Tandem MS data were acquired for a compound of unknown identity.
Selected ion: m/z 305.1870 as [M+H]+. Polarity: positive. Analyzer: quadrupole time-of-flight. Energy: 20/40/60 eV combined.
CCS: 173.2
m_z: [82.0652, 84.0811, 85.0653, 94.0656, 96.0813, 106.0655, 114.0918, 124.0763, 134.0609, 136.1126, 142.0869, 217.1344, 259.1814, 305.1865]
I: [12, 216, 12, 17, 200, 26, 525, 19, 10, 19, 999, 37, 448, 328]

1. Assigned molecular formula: C17H24N2O3
2. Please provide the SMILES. C(=O)(O)C1(C)CCCN1CC(=O)N(c1ccccc1)C(C)C
